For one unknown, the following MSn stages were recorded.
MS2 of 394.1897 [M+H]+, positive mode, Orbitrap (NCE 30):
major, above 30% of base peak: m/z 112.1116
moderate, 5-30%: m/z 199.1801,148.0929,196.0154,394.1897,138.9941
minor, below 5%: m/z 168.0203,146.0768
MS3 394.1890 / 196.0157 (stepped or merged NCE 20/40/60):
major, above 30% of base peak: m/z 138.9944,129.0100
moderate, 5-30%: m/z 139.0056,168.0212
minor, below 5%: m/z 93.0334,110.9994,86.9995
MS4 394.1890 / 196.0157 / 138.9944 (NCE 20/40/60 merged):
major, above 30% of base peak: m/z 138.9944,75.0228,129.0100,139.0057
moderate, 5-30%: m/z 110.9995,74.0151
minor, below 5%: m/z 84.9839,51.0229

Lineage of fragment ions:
C20H29ClN3O3+, minus C11H22N2O gives C9H7ClNO2+, minus C2H3NO gives C7H4ClO+
Formula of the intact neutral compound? C20H28ClN3O3
Write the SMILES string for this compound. O=C(NCC(=O)N1CCC(CCN2CCOCC2)CC1)c1cccc(Cl)c1
